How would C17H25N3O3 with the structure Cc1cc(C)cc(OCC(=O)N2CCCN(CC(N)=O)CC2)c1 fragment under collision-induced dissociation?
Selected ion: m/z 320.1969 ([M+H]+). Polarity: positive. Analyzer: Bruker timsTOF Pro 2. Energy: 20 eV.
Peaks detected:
- intense (30-100%): 275.1759 [C16H23N2O2+] 320.1976 [C17H26N3O3+]
- moderate (5-30%): 124.0759 [C7H10NO+] 183.0453 200.0719 [C12H10NO2+] 220.1340 [C13H18NO2+] 232.1335 [C14H18NO2+]
- faint (0-5%): 96.0810 [C6H10N+] 158.1289 [C7H16N3O+] 170.1290 [C8H16N3O+] 277.1555 [C15H21N2O3+]
